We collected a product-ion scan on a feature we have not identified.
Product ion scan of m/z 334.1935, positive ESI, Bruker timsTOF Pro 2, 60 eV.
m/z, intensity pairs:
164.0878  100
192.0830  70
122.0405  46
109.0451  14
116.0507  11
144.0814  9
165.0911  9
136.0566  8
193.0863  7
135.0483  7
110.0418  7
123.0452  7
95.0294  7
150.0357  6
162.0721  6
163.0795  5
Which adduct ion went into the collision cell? [M+H]+
Molecular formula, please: C18H24FN3O2
Structural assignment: C1CCCN1c1ccc(C(=O)NC2CCC(=O)NC2(C)C)cc1F
